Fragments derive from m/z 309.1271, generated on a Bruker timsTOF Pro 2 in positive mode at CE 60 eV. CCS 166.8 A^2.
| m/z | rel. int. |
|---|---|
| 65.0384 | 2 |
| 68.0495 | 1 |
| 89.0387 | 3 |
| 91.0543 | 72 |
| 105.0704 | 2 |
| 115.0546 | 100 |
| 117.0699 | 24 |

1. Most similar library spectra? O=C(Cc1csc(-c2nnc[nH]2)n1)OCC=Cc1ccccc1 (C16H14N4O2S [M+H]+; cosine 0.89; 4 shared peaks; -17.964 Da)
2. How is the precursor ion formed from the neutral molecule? [M+H]+
3. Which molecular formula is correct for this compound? C15H20N2O3S
4. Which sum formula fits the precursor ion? C15H21N2O3S+
5. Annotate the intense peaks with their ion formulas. 117.0699 C9H9+, 115.0546 C9H7+, 91.0543 C7H7+
6. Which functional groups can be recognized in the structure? amide; sulfonamide; benzene ring; pyrrolidine
7. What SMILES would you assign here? C1(S(=O)(=O)N2CCC(NC(C)=O)C2)CC1c1ccccc1
